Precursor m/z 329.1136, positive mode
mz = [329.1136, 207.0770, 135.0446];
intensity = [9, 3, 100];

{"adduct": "[M+H]+", "candidate_formulas": "C8H18F2N8S2 (-0.2 ppm), C17H16N2O5 (+1.2 ppm), C9H21ClN6O3S (-6.4 ppm); 68 CHNOPSFCl formulas within 10 ppm", "formula": "C17H16N2O5", "fragments": "135.0446 C8H7O2+", "rdbe": "11", "groups": "amide; nitro; benzene ring", "smiles": "Cc1c(CC(=O)NCc2cccc3c2OCO3)cccc1[N+](=O)[O-]", "instrument": "Bruker timsTOF Pro 2", "collision_energy": "20 eV", "ccs": "174.3"}
